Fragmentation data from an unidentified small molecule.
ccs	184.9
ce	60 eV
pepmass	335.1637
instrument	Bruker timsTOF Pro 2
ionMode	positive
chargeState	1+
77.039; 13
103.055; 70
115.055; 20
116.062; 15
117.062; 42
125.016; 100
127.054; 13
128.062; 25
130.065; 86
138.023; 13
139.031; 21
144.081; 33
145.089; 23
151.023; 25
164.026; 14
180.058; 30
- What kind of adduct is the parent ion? [M+H]+
- State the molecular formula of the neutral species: C17H23ClN4O
- Enter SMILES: CC(C)Cn1ncnc1CN1CCOC(c2cccc(Cl)c2)C1
- What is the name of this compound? 2-(3-chlorophenyl)-4-{[1-(2-methylpropyl)-1H-1,2,4-triazol-5-yl]methyl}morpholine
